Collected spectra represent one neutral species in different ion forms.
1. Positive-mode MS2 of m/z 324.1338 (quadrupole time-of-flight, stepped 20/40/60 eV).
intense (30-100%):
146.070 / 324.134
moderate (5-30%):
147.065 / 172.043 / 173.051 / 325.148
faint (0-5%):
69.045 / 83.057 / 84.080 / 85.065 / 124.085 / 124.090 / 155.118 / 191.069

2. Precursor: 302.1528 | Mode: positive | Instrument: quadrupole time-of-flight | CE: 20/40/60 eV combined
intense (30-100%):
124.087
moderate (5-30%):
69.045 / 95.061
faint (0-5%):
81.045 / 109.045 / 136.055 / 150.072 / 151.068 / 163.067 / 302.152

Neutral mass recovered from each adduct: 301.1446 from 324.1338 as [M+Na]+, 301.1455 from 302.1528 as [M+H]+.
Elemental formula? C14H16FN7. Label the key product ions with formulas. from the [M+Na]+ precursor, 146.070 C6H9N3Na+. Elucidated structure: N(CCn1cccn1)Cc1nnnn1-c1cc(C)ccc1F.
